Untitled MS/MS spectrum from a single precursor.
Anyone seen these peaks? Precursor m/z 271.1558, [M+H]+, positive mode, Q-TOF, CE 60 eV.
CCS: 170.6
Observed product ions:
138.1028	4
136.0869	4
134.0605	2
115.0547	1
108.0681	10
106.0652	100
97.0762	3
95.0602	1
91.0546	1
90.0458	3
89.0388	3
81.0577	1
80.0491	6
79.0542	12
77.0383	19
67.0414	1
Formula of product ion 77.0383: C6H5+. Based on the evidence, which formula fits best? C15H18N4O. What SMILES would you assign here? c1(N(C)Cc2ccc(C(N)=O)cc2)cc(C)nc(C)n1.
